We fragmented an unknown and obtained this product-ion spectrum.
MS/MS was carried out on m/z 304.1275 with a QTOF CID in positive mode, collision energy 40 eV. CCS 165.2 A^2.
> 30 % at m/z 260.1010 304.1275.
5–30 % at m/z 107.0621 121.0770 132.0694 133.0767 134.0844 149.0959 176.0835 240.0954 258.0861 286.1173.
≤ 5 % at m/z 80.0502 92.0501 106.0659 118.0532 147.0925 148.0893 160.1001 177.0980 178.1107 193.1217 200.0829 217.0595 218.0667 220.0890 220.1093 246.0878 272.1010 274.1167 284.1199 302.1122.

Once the [M+H]+ adduct is accounted for, M = 304.1275 - 1.0073 = 303.1202 Da.
My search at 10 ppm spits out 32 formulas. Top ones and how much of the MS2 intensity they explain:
C13H16F3N3O2 +2.5 ppm, 96%
C11H13N9O2 +3.3 ppm, 86%
C16H15F2N3O +6.3 ppm, 87%
Evidence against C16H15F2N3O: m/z 220.1093 is matched only by C11H14N3O2+ from C13H16F3N3O2.
We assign C13H16F3N3O2, which fits the MS/MS peaks best (+2.5 ppm; RDBE = 6).
Breaking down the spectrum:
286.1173 C13H15F3N3O+, loss of water (H2O)
284.1199 C13H16F2N3O2+, loss of hydrogen fluoride (FH)
272.1010 C12H13F3N3O+, loss of CH4O
260.1010 C11H13F3N3O+, loss of C2H4O
258.0861 C11H11F3N3O+, loss of C2H6O
134.0844 C8H10N2+, loss of C5H7F3NO2
Explained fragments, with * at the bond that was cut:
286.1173 *CCN(CC*)c1cc(CNC(=O)CC(F)(F)F)ccn1
Output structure O=C(CC(F)(F)F)NCc1ccnc(N2CCOCC2)c1, formula C13H16F3N3O2.
